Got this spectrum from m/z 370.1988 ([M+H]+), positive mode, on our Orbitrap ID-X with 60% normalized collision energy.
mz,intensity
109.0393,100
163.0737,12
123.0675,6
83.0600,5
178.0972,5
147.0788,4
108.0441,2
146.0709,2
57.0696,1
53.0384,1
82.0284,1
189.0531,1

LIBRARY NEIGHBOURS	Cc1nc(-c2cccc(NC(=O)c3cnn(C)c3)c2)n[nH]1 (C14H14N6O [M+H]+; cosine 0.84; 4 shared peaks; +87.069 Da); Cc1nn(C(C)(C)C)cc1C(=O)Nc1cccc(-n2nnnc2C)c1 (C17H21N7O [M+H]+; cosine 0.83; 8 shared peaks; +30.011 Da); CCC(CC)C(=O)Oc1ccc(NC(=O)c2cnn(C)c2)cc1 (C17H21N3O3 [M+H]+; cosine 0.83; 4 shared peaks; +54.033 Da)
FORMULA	C18H23N7O2
GROUPS	amide; methoxy; benzene ring; pyrazole
SMILES	COc1ccc(NC(=O)c2cnn(C(C)(C)C)c2C)cc1-n1nnnc1C
